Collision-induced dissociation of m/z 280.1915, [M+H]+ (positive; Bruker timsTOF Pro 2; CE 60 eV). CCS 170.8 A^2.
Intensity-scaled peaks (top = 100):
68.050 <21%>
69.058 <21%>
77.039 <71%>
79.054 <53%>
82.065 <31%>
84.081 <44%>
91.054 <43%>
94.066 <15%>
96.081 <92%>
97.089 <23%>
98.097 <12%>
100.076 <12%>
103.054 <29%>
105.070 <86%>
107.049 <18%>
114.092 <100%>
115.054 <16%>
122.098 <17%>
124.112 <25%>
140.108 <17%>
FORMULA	C16H25NO3
SMILES	Cc1cc(C)cc(OCC(O)CN2CCCC(O)C2)c1
